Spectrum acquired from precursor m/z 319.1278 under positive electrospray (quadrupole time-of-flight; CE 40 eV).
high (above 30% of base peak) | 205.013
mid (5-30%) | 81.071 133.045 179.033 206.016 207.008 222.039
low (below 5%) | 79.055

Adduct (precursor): [M+H]+. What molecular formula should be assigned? C17H19FN2OS. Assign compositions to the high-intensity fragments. 222.039 C11H9FNOS+; 205.013 C11H6FOS+; 179.033 C10H8FS+; 81.071 C6H9+. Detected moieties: amide; primary amine; benzene ring; thiophene; aryl fluoride. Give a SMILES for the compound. NC1CCC(NC(=O)c2cc(-c3ccc(F)cc3)cs2)CC1.
